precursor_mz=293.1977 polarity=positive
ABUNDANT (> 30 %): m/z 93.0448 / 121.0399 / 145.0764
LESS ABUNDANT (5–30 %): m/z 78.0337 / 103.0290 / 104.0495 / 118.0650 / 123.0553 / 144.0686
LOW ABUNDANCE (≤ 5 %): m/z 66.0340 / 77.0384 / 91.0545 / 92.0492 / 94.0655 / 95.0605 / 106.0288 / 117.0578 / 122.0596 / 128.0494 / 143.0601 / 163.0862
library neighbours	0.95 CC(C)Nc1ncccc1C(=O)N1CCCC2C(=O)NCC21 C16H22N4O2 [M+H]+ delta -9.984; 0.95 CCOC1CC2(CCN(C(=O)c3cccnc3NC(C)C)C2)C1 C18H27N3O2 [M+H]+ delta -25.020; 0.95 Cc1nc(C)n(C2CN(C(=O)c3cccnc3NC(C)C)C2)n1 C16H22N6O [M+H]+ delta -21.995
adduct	[M+H]+
candidate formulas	C8H24N10S (-0.6 ppm), C15H24N4O2 (+1.7 ppm), C14H29ClN2O2 (-4.6 ppm), C8H21FN10O (+7.0 ppm), C12H28N4O2S (-9.8 ppm); 10 CHNOPSFCl formulas within 10 ppm
formula	C15H24N4O2
fragments	145.0764 C9H9N2+, 121.0399 C6H5N2O+, 93.0448 C5H5N2+
groups	amide, pyridine
smiles	CC(C)CNC(=O)CNC(=O)c1cccnc1NC(C)C
instrument	Bruker timsTOF Pro 2
collision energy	60 eV
ccs	180.0
